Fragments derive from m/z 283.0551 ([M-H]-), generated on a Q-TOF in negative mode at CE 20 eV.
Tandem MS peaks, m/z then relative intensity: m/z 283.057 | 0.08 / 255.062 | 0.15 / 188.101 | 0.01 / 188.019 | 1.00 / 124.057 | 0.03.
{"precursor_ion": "C12H12FN2O3S-", "fragments": "255.062 C11H12FN2O2S-, 188.019 C7H7FNO2S-", "neutral_losses": "CO (carbon monoxide) to 255.062", "formula": "C12H13FN2O3S", "rdbe": "7", "groups": "sulfonamide; benzene ring; aryl fluoride", "smiles": "Cc1cc(F)cc(S(=O)(=O)NCCc2cnoc2)c1"}
